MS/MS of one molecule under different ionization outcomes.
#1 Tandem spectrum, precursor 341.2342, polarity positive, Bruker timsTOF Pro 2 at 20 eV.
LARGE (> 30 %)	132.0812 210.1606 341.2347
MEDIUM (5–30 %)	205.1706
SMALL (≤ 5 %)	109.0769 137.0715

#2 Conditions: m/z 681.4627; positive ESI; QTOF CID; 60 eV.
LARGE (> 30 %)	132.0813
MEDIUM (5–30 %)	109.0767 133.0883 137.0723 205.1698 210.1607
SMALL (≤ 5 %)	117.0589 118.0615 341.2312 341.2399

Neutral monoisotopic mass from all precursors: 340.2269 from 341.2342 as [M+H]+, 340.2277 from 681.4627 as [2M+H]+.
Question: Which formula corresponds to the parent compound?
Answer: C20H28N4O
Question: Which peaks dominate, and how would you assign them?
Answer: from the [2M+H]+ precursor, 210.1607 C11H20N3O+, 205.1698 C13H21N2+, 137.0723 C7H9N2O+, 132.0813 C9H10N+, 109.0767 C6H9N2+
Question: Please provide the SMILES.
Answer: Cc1n[nH]c(C)c1CC(=O)N(CC(C)C)C1CCCc2cccnc21
